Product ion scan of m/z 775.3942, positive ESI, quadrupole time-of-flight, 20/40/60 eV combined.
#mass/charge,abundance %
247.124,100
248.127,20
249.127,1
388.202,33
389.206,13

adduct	[2M+H]+
formula	C24H25N3O2
smiles	c1cc(C)ccc1-c1nn(-c2ccccc2)cc1CNC1CC2(C1)CC2C(=O)O
name	5-({[3-(4-methylphenyl)-1-phenyl-1H-pyrazol-4-yl]methyl}amino)spiro[2.3]hexane-1-carboxylic acid
